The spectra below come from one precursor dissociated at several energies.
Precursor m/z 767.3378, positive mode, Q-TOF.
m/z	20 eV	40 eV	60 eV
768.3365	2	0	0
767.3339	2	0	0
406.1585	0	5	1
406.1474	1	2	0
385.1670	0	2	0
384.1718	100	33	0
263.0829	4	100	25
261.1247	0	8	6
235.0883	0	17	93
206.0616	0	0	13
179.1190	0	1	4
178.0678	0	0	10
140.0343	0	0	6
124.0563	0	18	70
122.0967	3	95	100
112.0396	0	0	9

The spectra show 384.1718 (C21H23FN3O3+) as the strongest signal at low energy, with 122.0967 (C8H12N+) taking its place at high energy.
Precursor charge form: [2M+H]+
Determine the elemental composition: C21H22FN3O3
Molecular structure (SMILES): Cc1cccc(NC(=O)CNC(=O)C2CC(=O)N(c3ccccc3F)C2)c1C
